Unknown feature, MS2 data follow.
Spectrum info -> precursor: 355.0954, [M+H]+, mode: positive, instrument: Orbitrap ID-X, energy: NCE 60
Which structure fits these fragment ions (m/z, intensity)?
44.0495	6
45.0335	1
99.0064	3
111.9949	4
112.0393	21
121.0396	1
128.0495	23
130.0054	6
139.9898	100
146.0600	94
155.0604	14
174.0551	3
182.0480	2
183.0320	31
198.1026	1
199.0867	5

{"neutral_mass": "354.0884", "precursor_ion": "C18H16ClN4O2+", "formula": "C18H15ClN4O2", "rdbe": "13", "groups": "amide; benzene ring; pyridine; aryl chloride", "smiles": "O=C(NCCNC(=O)c1cccnc1Cl)c1ccc2ccccc2n1"}
